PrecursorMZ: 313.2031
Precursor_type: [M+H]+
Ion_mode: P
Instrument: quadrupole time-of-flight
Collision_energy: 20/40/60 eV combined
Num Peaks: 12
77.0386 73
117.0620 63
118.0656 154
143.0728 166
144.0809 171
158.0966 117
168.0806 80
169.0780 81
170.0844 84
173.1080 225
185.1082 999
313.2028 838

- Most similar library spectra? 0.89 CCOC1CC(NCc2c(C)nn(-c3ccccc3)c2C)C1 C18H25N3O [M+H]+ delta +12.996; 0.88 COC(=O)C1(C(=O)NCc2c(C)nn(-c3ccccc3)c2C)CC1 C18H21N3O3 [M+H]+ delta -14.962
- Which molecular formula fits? C18H24N4O
- Formula, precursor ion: C18H25N4O+
- Product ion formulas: 185.1082 C12H13N2+; 173.1080 C11H13N2+; 170.0844 C11H10N2+
- Any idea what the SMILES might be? Cc1nn(-c2ccccc2)c(C)c1CN(C)C(=O)NCC1CC1
